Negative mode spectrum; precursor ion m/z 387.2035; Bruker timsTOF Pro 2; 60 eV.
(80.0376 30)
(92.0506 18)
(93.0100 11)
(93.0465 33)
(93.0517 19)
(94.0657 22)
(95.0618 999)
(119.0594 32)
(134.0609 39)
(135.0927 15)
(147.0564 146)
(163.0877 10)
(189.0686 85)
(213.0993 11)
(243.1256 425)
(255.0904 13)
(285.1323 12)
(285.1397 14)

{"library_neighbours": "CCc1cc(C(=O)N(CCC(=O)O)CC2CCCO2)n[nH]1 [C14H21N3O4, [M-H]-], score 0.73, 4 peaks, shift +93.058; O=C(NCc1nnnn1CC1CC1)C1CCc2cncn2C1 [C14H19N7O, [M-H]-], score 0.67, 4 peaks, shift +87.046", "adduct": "[M+HCOO]-", "neutral_mass": "342.2056", "formula": "C19H26N4O2", "precursor_ion": "C20H27N4O4-", "smiles": "CC(=O)Nc1cccc(CNC(=O)c2cnn(C(C)(C)C)c2CC)c1"}
